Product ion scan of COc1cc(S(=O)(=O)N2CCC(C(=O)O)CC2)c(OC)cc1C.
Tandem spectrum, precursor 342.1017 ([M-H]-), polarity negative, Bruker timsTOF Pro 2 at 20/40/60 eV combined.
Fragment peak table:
mz_array = [342.1019, 298.1122, 215.0384, 327.0785, 185.9993, 122.0375, 137.0245, 230.0493, 106.0421, 148.0439, 135.0450, 201.0226, 252.0706, 151.0759, 64.9705, 63.9624, 134.0366, 136.0400];
intensity_array = [100, 44, 16, 12, 12, 11, 9, 8, 6, 6, 5, 4, 4, 3, 3, 2, 2, 2];
assignment = ["C15H20NO6S-", "C14H20NO4S-", "C9H11O4S-", "C14H17NO6S-", "", "", "", "C9H12NO4S-", "C7H6O-", "C5H10NO2S-", "C8H7O2-", "C8H9O4S-", "C12H14NO3S-", "C9H11O2-", "HO2S-", "O2S-", "C8H6O2-", ""]
Ion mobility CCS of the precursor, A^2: 179.0
